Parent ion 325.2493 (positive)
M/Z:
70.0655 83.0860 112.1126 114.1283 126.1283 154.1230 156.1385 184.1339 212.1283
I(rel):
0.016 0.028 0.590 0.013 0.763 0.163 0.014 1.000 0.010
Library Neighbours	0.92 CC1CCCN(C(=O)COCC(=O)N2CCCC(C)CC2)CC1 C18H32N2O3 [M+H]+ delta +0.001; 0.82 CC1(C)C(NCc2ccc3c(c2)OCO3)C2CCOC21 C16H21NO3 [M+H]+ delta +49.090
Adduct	[M+H]+
Neutral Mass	324.2413
Formula	C18H32N2O3
Fragments	184.1339 C10H18NO2+; 154.1230 C9H16NO+; 126.1283 C8H16N+; 112.1126 C7H14N+
Smiles	CC1CC(C)CN(C(=O)COCC(=O)N2CC(C)CC(C)C2)C1
Instrument	Bruker timsTOF Pro 2
Collision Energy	40 eV
Ccs	185.6
